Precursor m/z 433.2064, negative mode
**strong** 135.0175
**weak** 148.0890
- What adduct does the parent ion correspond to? [M+HCOO]-
- Possible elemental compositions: C18H27F3N4O2 (-1.1 ppm), C20H34ClFN2S (-8.6 ppm), C21H31F3OS (+8.8 ppm); 70 CHNOPSFCl formulas within 10 ppm
- Formula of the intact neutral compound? C18H27F3N4O2
- Identify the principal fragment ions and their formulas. 135.0175 C4H2F3N2-
- Which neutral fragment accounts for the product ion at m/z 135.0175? C15H26N2O4
- Please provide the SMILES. CC1(C)CC(NC(=O)N2CCC(n3ccc(C(F)(F)F)n3)CC2)C(C)(C)O1
- Instrument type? Bruker timsTOF Pro 2
- Energy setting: 60 eV
- CCS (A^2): 204.3
